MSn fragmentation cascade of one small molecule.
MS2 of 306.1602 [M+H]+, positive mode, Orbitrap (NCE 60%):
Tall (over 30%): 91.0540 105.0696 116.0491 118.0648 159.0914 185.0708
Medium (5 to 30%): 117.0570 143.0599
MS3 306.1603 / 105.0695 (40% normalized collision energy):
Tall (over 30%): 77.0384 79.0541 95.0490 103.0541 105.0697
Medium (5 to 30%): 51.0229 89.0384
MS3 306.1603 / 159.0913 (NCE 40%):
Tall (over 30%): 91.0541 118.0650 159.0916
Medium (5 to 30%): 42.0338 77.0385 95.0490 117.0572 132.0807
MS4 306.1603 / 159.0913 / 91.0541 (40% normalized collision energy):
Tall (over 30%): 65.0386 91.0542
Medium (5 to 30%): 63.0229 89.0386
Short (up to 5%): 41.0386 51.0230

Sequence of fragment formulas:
C19H20N3O+, minus C11H11N3O gives C8H9+
C19H20N3O+, minus C9H9NO gives C10H11N2+, minus C3H4N2 gives C7H7+
1. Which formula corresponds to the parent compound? C19H19N3O
2. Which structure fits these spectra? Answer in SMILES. Cc1ccc(C)c(NC(=O)c2cc(C)nn2-c2ccccc2)c1
